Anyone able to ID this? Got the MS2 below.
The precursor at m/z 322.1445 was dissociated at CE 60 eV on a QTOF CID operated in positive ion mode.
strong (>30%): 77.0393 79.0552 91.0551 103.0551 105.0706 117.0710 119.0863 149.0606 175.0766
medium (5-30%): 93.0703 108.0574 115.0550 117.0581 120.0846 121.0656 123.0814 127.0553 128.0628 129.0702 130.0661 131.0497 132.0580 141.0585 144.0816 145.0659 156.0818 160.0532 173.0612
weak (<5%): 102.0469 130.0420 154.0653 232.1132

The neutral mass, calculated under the [M+H]+ assumption, is 322.1445 - 1.0073 = 321.1372 Da.
Accurate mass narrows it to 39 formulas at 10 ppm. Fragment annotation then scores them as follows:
C13H19N7OS +0.1 ppm, 99%
C20H19NO3 +2.3 ppm, 99%
C14H20N5O2P +5.5 ppm, 99%
C13H16FN7O2 +7.1 ppm, 99%
C17H23NO3S -8.2 ppm, 99%
Fragment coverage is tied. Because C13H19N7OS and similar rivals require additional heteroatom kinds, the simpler C20H19NO3 is chosen (+2.3 ppm; RDBE 12).
Interpreting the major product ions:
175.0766 C11H11O2+, loss of C9H9NO
173.0612 C11H9O2+, loss of C9H11NO
132.0580 C9H8O+, loss of C11H12NO2
117.0710 C9H9+, loss of C11H11NO3
115.0550 C9H7+, loss of C11H13NO3
105.0706 C8H9+, loss of C12H11NO3
103.0551 C8H7+, loss of C12H13NO3
91.0551 C7H7+, loss of C13H13NO3
77.0393 C6H5+, loss of C14H15NO3; phenyl
Formula C20H19NO3 - structure Cc1cc(C)c2c(=O)cc(C(=O)Nc3c(C)cccc3C)oc2c1.
